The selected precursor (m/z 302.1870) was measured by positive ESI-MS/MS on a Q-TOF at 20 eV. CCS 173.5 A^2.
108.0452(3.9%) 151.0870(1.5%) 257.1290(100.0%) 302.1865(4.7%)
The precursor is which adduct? [M+H]+. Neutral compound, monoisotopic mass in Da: 301.1790. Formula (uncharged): C17H23N3O2. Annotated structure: CN(C)CCN(Cc1cccc(O)c1)C(=O)c1ccn(C)c1.
